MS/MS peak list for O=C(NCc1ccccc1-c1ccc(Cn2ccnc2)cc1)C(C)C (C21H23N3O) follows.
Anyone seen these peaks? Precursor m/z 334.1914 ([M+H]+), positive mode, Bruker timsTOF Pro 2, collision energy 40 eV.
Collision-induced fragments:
178.078,9 <C14H10+>
179.086,100 <C14H11+>
196.113,11 <C14H14N+>
